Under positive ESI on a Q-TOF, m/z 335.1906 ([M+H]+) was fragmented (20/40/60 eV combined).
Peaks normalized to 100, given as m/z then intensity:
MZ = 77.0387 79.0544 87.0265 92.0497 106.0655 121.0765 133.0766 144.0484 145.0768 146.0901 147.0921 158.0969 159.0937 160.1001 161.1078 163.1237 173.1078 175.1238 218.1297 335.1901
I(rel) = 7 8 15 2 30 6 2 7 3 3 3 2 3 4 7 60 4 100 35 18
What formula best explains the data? C17H26N4OS
Suggested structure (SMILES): Cc1ccc(CNC(=O)N(C)C2CCSC2)c(N2CCCC2)n1
